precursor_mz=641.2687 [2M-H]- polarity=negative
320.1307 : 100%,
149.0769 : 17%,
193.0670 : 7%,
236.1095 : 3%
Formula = C17H20FNO4
Precursor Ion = C34H39F2N2O8-
Fragments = 320.1307 C17H19FNO4-; 193.0670 C11H10FO2-; 149.0769 C10H10F-
Smiles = O=C(O)CC1CN(C(=O)C2(c3cccc(F)c3)CCC2)CCO1
Name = 2-{4-[1-(3-fluorophenyl)cyclobutanecarbonyl]morpholin-2-yl}acetic acid
Instrument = Bruker timsTOF Pro 2
Collision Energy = 40 eV
Ccs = 244.8
